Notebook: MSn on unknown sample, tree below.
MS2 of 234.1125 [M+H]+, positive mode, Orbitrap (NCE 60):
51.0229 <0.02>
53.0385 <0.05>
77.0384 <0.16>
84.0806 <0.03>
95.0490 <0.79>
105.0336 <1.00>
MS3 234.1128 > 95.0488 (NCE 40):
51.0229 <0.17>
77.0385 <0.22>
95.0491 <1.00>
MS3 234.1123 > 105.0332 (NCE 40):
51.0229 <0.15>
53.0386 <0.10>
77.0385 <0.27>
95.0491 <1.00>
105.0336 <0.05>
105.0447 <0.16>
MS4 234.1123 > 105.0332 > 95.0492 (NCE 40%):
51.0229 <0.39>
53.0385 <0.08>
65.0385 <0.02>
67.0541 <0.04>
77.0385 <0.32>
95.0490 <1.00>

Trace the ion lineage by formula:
C13H16NO3+ -(C7H9NO2)-> C6H7O+
C13H16NO3+ -(C6H11NO2)-> C7H5O+
Q: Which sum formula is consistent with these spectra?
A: C13H15NO3
Q: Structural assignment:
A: C(=O)(c1ccccc1)N1CCCC(C(=O)O)C1
